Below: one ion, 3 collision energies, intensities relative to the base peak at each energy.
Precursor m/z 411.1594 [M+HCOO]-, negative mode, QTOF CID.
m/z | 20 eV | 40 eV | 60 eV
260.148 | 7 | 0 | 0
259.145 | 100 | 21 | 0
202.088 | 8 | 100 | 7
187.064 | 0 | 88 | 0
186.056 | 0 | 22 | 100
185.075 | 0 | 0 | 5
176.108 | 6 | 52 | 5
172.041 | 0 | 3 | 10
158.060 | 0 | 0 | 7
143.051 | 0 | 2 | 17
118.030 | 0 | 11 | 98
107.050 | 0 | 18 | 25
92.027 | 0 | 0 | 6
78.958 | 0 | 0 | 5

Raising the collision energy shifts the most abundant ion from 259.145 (C15H19N2O2-) to 186.056 (C11H8NO2-).
FRAGMENTS: 259.145 C15H19N2O2-, 202.088 C12H12NO2-, 186.056 C11H8NO2-, 176.108 C11H14NO-, 143.051 C10H7O-, 107.050 C7H7O-
FORMULA: C18H26N2O4S
NAME: 3-cyclopropyl-1-[cyclopropyl(4-methoxyphenyl)methyl]-3-(2-methanesulfonylethyl)urea
SMILES: COc1ccc(C(NC(=O)N(CCS(C)(=O)=O)C2CC2)C2CC2)cc1
